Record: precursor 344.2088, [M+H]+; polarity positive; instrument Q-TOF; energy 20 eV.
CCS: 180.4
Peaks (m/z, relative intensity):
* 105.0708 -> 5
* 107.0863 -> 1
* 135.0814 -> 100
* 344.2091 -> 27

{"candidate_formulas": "C18H25N5O2 (+2.0 ppm), C18H33NOS2 (+3.4 ppm), C10H30ClN9S (-5.3 ppm), C16H24F3N5 (+9.2 ppm); 29 CHNOPSFCl formulas within 10 ppm", "formula": "C18H25N5O2", "smiles": "COc1ccc(C)cc1CN1CCN(C(=O)CCn2cncn2)CC1", "name": "1-{4-[(2-methoxy-5-methylphenyl)methyl]piperazin-1-yl}-3-(1H-1,2,4-triazol-1-yl)propan-1-one"}
